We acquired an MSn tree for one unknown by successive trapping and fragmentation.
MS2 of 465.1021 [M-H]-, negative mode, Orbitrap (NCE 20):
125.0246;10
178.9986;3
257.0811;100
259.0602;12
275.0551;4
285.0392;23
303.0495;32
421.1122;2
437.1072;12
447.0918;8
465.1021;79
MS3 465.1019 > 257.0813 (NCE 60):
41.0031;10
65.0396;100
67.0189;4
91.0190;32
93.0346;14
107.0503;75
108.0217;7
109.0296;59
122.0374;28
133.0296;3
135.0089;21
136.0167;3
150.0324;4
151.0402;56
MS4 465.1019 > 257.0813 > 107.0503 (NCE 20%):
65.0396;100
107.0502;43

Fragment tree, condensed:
C21H21O12- -(C6H8O8)-> C15H13O4- -(C8H6O3)-> C7H7O-
1. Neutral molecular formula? C21H22O12
2. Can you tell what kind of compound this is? Flavonoids / Flavonoid glycosides
3. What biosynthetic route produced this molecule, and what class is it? Shikimates and Phenylpropanoids > Flavonoids
4. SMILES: O=C1c2c(O)cc(O)cc2OC(c2ccc(O)c(OC3OC(CO)C(O)C(O)C3O)c2)C1O
5. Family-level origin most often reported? Pinaceae
